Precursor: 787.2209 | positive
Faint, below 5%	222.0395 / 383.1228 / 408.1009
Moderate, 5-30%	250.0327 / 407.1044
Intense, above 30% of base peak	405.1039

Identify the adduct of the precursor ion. [2M+Na]+. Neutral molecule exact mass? 382.1151. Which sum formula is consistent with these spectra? C21H19FN2O2S. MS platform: Bruker timsTOF Pro 2. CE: 40 eV. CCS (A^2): 275.8.
